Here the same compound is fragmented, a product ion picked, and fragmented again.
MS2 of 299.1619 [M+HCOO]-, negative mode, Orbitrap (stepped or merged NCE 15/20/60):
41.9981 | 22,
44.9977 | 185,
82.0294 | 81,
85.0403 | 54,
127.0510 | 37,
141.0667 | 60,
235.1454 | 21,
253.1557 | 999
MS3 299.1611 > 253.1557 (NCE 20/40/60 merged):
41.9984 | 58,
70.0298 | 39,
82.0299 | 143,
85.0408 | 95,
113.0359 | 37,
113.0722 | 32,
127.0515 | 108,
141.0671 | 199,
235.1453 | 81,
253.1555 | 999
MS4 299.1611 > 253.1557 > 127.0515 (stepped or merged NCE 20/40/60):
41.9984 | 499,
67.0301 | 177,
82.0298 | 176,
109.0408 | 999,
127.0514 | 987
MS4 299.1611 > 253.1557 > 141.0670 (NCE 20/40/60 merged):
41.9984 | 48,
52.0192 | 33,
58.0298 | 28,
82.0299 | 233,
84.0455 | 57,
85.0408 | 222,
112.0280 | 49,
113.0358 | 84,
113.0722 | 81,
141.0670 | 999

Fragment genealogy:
C14H23N2O5- -(CH2O2)-> C13H21N2O3- -(C8H14O)-> C5H7N2O2-
C14H23N2O5- -(CH2O2)-> C13H21N2O3- -(C7H12O)-> C6H9N2O2-
Question: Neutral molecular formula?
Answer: C13H22N2O3
Question: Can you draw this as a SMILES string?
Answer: CC1CCCC(O)(CNC(=O)C2CCC(=O)N2)C1
